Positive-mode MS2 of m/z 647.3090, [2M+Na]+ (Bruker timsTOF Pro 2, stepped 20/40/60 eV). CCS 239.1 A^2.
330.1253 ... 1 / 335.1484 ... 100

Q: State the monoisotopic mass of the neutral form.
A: 312.1586
Q: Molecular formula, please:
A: C17H20N4O2
Q: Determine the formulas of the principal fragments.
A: 335.1484 C17H20N4NaO2+
